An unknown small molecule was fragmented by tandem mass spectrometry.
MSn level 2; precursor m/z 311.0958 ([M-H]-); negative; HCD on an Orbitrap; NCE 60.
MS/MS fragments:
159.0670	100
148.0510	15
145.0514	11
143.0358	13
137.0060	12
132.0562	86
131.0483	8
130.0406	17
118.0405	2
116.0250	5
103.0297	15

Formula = C16H16N4OS
Smiles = CSc1ccc(C(O)CNc2ncnc3ncccc23)cc1
